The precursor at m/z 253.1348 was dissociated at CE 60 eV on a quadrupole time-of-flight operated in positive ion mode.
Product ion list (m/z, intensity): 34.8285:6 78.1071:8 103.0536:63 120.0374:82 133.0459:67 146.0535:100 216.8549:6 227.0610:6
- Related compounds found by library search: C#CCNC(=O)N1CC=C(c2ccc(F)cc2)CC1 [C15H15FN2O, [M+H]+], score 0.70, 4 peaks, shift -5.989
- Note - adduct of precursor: [M+H]+
- Formula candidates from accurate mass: C13H17FN2O2 (+0.5 ppm), C15H21ClO (-2.3 ppm), C11H22FO3P (-6.1 ppm); 12 CHNOPSFCl formulas within 10 ppm
- Neutral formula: C13H17FN2O2
- Give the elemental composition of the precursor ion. C13H18FN2O2+
- What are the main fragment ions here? 146.0535 C10H7F+; 133.0459 C9H6F+; 120.0374 C8H5F+
- Contained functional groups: amide, methoxy, secondary amine, benzene ring, piperazine, aryl fluoride
- Annotated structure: COCC(=O)N1CCNCC1c1cccc(F)c1
